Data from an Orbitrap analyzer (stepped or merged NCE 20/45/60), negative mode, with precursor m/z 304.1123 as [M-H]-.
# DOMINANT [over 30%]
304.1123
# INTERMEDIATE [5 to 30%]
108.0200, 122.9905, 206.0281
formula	C15H19N3O2S
precursor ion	C15H18N3O2S-
smiles	O=C(Cc1ccsc1)Nc1cnn(CC2CCCCO2)c1
